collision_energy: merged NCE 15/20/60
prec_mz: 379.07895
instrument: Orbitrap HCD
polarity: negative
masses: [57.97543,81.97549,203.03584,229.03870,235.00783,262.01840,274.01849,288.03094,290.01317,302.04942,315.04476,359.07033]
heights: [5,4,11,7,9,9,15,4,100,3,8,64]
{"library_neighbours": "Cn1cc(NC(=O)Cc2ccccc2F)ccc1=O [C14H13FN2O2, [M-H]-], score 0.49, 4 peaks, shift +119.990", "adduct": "[M-H]-", "formula": "C18H13FN6OS", "precursor_ion": "C18H12FN6OS-", "neutral_losses": "FH (hydrogen fluoride) to 359.07033", "class": "Thiophenes / Aminothiophenes", "smiles": "C1CN(c2sc(-c3ncn[nH]3)c(-c3ccc(C#N)cc3F)c2C#N)CCO1"}
